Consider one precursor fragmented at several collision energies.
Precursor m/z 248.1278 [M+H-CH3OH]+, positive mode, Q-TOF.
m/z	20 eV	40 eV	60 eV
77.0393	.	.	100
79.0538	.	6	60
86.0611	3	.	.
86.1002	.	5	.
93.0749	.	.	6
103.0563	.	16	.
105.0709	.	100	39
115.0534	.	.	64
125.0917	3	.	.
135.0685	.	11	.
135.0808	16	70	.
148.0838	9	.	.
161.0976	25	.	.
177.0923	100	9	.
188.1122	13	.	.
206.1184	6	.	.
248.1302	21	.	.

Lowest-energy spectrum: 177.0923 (C11H13O2+) on top. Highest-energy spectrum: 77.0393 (C6H5+) on top.
{"fragments": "177.0923 C11H13O2+, 161.0976 C11H13O+, 135.0808 C9H11O+, 115.0534 C9H7+, 105.0709 C8H9+, 103.0563 C8H7+, 79.0538 C6H7+, 77.0393 C6H5+", "formula": "C15H21NO4", "name": "methyl 3-[3-(2,5-dimethylphenoxy)propanamido]propanoate", "smiles": "COC(=O)CCNC(=O)CCOc1cc(C)ccc1C"}
